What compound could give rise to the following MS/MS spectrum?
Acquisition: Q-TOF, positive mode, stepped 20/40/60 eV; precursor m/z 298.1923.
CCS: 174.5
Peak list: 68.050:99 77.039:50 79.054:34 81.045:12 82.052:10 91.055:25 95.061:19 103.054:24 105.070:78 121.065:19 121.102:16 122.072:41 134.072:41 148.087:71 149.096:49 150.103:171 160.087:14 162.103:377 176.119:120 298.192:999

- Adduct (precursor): [M+H]+
- Predicted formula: C18H23N3O
- Connectivity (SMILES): Cc1ccc(C)c(OCCn2nc(C3CC3)nc2C2CC2)c1
